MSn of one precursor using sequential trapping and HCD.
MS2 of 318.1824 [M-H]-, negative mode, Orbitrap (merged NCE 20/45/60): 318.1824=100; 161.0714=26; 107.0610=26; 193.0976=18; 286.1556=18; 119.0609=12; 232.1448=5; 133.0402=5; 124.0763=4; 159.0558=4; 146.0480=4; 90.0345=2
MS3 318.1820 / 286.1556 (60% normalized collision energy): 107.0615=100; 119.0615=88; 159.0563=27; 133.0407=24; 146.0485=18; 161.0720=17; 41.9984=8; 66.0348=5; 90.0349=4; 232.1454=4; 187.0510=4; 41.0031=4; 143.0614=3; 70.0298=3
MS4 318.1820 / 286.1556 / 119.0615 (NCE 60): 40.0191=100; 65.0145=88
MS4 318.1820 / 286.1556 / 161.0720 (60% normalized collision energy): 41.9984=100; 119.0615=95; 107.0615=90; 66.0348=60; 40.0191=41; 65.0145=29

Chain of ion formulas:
C17H24N3O3-, minus CH4O gives C16H20N3O2-, minus C9H13NO2 gives C7H7N2-
C17H24N3O3-, minus CH4O gives C16H20N3O2-, minus C7H11NO gives C9H9N2O-
Molecular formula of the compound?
C17H25N3O3
Suggested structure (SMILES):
O=C(CCC1CCNC1)Nc1cccc(NC(=O)C(C)OC)c1
